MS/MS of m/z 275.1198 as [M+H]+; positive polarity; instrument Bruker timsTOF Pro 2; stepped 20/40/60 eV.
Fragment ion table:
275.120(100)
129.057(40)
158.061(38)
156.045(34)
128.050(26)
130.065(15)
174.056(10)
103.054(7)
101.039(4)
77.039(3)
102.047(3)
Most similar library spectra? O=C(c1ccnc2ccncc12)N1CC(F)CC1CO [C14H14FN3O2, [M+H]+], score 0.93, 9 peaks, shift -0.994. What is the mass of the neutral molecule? 274.1118. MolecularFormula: C15H15FN2O2. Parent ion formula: C15H16FN2O2+. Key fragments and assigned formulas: 158.061 C10H8NO+, 130.065 C9H8N+, 129.057 C9H7N+, 128.050 C9H6N+, 77.039 C6H5+. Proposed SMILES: O=C(c1cccc2ccncc12)N1CC(F)CC1CO.
